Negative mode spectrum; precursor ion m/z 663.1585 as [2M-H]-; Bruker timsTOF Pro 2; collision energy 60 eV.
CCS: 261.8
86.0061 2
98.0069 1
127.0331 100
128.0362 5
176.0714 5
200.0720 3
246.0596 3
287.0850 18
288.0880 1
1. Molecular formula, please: C16H16N2O4S
2. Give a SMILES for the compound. O=C(O)c1csc(CCNC(=O)C2CCOc3ccccc32)n1
